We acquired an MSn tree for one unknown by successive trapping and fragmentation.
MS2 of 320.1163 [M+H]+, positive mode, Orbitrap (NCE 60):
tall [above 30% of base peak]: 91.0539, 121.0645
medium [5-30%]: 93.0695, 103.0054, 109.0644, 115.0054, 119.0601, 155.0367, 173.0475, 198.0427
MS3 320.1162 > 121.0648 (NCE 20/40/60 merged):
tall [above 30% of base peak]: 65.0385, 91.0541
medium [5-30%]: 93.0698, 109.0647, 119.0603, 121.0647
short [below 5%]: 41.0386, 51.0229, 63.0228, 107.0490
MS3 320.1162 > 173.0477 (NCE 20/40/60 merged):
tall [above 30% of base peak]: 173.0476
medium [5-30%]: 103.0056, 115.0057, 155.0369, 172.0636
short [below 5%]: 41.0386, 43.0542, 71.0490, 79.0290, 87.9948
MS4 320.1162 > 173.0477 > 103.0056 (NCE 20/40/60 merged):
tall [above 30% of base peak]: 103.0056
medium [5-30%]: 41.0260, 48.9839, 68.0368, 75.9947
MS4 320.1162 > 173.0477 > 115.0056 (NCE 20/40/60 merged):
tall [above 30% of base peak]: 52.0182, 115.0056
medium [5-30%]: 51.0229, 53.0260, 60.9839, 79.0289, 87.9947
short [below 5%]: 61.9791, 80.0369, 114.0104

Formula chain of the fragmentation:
C16H19ClN3O2+ -(C8H10ClN3O)-> C8H9O+
Predicted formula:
C16H18ClN3O2
Structure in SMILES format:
COc1ccccc1CC(=O)N1CC(Cn2cc(Cl)cn2)C1
